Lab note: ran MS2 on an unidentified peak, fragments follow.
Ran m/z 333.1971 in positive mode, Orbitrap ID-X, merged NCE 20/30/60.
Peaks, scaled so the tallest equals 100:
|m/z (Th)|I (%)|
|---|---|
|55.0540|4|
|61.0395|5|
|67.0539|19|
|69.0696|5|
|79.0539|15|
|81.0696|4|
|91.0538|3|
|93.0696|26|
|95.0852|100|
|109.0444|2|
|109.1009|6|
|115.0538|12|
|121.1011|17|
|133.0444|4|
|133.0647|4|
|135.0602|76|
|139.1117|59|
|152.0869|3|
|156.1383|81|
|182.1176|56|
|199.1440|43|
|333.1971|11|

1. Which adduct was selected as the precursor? [M+H]+
2. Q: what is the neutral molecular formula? C19H25FN2O2
3. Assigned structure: c1ccc(F)c2c1C(NC(=O)NC1CCCC13CCOCC3)CC2
